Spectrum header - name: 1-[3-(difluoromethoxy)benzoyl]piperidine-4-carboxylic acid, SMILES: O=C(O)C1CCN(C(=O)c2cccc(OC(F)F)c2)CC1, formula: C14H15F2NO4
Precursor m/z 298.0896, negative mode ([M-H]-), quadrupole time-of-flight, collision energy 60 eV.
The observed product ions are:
75.0246/16.6
92.0274/100.0
93.0355/26.6
95.0308/16.7
108.0465/2.5
118.0293/3.0
119.0485/2.2
120.0235/2.9
149.0287/3.3
149.0597/2.8
202.0867/3.6
204.1029/47.5
CCS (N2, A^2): 162.9
